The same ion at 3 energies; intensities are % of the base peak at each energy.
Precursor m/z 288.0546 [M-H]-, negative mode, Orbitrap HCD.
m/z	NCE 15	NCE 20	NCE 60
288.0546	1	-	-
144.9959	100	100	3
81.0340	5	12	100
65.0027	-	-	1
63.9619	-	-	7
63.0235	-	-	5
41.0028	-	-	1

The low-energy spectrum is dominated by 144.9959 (C5H5O3S-), the high-energy spectrum by 81.0340 (C5H5O-).
fragments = 144.9959 C5H5O3S-; 81.0340 C5H5O-
formula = C11H15NO6S
smiles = CCC1(O)CN(S(=O)(=O)c2cc(C(=O)O)oc2C)C1
